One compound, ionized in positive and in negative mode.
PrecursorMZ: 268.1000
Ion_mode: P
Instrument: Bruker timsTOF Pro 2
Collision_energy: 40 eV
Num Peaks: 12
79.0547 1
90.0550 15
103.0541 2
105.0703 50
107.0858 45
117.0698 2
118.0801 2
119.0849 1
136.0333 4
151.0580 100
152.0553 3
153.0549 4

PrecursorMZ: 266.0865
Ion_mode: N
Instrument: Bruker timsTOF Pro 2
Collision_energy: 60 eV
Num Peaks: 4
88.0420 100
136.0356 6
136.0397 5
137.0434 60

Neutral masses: 267.0927 from 268.1000 as [M+H]+, 267.0938 from 266.0865 as [M-H]-.
Best-fit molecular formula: C13H17NO3S. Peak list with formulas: from the [M+H]+ precursor, 151.0580 C9H11S+; 136.0333 C8H8S+; 107.0858 C8H11+; 105.0703 C8H9+; 90.0550 C3H8NO2+. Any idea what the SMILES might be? Cc1ccc(SCC(=O)NC(C)C(=O)O)c(C)c1.
